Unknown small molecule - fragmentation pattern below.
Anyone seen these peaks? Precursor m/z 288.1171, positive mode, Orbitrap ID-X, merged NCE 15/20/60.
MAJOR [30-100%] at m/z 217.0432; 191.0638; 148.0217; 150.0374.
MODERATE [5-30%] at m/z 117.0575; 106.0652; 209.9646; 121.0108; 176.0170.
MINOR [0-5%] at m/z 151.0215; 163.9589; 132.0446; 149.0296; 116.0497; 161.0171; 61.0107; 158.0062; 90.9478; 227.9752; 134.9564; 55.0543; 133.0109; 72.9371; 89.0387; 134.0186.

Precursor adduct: [M+H]+
Chemical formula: C15H17N3OS
In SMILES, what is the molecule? Cc1nc(-c2ccccc2NC(=O)NC2CCC2)cs1
